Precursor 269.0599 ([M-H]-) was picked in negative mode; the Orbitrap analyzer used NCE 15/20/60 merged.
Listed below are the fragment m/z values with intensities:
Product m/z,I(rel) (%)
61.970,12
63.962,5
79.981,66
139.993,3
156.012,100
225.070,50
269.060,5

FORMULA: C11H14N2O4S
FRAGMENTS: 225.070 C10H13N2O2S-, 156.012 C6H6NO2S-, 79.981 H2NO2S-
GROUPS: carboxylic acid, aniline nitrogen, sulfonamide, benzene ring
SMILES: C=CCN(C)c1ccc(S(N)(=O)=O)cc1C(=O)O
